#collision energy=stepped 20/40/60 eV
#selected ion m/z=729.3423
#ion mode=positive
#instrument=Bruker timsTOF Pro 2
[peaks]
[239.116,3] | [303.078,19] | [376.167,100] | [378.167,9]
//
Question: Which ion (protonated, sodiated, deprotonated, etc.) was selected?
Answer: [2M+Na]+
Question: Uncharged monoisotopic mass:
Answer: 353.1773
Question: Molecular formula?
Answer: C17H27N3O3S
Question: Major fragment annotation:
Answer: 303.078 C13H16N2NaO3S+, 239.116 C13H16N2NaO+
Question: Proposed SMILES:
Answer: CCN(CC)S(=O)(=O)NCc1ccc(C(=O)N2CCCCC2)cc1
